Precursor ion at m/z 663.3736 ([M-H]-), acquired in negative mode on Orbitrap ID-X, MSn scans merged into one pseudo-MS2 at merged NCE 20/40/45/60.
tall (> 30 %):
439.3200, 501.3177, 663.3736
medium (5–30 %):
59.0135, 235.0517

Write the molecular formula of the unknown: C36H56O11. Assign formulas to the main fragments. 501.3177 C30H45O6-; 439.3200 C29H43O3-; 59.0135 C2H3O2-. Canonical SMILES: CC1(C)CCC2(C(=O)OC3OC(CO)C(O)C(O)C3O)CCC3(C)C(=CCC4C5(C)CCC(O)C(C)(C(=O)O)C5CCC43C)C2C1O. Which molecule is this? Ilexhainanoside D. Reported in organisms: Ilex hainanensis.
